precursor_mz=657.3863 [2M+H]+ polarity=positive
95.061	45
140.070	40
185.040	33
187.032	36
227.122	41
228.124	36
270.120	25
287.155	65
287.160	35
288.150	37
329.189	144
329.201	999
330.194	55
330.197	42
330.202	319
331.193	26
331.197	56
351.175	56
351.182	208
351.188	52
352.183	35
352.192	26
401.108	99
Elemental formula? C18H24N4O2. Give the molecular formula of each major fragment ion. 95.061 C5H7N2+. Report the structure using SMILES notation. N1C(=O)N(C(C)C)C2CCN(Cc3ccc(C#N)c(OC)c3)CC12. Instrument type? Bruker timsTOF Pro 2. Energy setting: 40 eV. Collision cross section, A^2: 244.1.
